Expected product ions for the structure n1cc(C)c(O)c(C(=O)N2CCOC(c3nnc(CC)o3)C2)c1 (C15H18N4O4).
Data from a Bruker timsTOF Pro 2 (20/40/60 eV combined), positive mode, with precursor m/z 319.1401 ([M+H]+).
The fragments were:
peakList <- data.frame(mz = c(80.051, 86.061, 92.051, 99.056, 108.045, 113.072, 128.083, 135.056, 136.040, 155.082, 179.082, 184.109, 221.093, 319.141),
  intensity = c(5, 17, 12, 4, 12, 3, 3, 12, 100, 8, 68, 64, 9, 47))
Ion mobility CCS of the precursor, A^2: 174.7
